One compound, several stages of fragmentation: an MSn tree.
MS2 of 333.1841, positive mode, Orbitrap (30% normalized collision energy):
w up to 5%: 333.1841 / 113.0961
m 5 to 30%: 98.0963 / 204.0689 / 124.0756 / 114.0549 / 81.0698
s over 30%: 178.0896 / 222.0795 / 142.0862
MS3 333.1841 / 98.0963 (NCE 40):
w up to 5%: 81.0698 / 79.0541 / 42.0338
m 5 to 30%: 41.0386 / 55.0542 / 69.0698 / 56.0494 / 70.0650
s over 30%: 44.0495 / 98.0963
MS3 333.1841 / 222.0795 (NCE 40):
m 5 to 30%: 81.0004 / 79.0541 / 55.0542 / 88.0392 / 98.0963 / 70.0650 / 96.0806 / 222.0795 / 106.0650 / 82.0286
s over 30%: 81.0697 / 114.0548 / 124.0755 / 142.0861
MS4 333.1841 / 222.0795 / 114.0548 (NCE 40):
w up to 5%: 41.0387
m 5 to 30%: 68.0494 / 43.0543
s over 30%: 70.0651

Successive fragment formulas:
C15H29N2O4S+, minus C9H17NO4S gives C6H12N+
ADDUCT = [M+H]+
FORMULA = C15H28N2O4S
SMILES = CS(=O)(=O)C1CCCN(C(=O)NCCC2CCOCC2)CC1
